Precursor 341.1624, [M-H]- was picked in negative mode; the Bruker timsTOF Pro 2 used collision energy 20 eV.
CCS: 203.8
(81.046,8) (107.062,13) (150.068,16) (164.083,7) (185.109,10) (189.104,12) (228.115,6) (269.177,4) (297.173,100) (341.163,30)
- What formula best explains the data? C18H22N4O3
- Fragment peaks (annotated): 297.173 C17H21N4O-, 189.104 C11H13N2O-, 185.109 C12H13N2-, 150.068 C7H8N3O-, 81.046 C4H5N2-
- Characteristic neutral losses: CO2 (carbon dioxide) to 297.173
- Degrees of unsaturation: 10
- Structure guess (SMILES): Cc1ccc(N2CCN(C(=O)c3cc(C(=O)O)nn3C)CC2)c(C)c1
